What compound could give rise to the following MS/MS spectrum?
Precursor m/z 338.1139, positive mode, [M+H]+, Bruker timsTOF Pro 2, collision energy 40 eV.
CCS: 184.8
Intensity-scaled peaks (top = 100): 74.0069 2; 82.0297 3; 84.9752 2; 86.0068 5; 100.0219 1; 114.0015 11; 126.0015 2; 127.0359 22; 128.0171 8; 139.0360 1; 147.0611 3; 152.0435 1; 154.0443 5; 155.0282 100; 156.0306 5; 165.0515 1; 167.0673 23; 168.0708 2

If [M+H]+ is correct, the neutral compound is 338.1139 - 1.0073 = 337.1066 Da.
The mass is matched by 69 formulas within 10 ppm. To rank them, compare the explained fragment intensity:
C11H15N9O2S -0.9 ppm, 100%
C13H18F3N3O2S -1.7 ppm, 100%
C16H17F2N3OS +1.7 ppm, 100%
C14H22F2NO2PS -3.2 ppm, 100%
Candidates C16H17F2N3OS and C11H15N9O2S share identical fragment coverage; final call C16H17F2N3OS (+1.7 ppm, RDBE 9).
Top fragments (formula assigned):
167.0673 C10H9F2+, loss of C6H9N3OS
155.0282 C6H7N2OS+, loss of C10H11F2N
128.0171 C5H6NOS+, loss of C11H12F2N2
127.0359 C7H5F2+, loss of C9H13N3OS
Portions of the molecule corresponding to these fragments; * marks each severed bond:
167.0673 *C1CC(c2ccc(F)cc2F)C1
155.0282 *C(=O)c1c(C)nsc1NC
128.0171 *C(=O)c1c(C)nsc1*
127.0359 *C(*)c1ccc(F)cc1F
Annotation: CNc1snc(C)c1C(=O)NC1CC(c2ccc(F)cc2F)C1, C16H17F2N3OS
